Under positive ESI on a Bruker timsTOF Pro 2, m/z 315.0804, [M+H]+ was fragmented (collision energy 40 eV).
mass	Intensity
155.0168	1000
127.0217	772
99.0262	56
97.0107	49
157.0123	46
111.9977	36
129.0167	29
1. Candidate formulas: C16H14N2O3S (+1.9 ppm), C8H15F5N2O3S (+2.4 ppm), C14H19O4PS (-3.3 ppm), C18H12F2O3 (-7.4 ppm); 68 CHNOPSFCl formulas within 10 ppm
2. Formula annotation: C16H14N2O3S
3. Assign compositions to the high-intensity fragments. 155.0168 C7H7O2S+, 127.0217 C6H7OS+, 99.0262 C5H7S+
4. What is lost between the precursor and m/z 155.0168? C9H8N2O
5. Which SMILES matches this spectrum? COC(=O)c1ccc(Cn2cnc3c(C)cccc3c2=O)s1
